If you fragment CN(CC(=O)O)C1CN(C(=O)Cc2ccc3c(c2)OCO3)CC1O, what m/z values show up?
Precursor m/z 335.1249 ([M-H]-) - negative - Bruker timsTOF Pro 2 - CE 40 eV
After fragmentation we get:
173.0922 100
127.0886 57
161.0233 28
220.0604 17
105.0328 11
107.0527 9
132.0205 8
161.0277 7
133.0313 7
146.0609 5
133.0234 5
84.0081 5
84.0457 5
107.0466 4
CCS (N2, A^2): 186.0
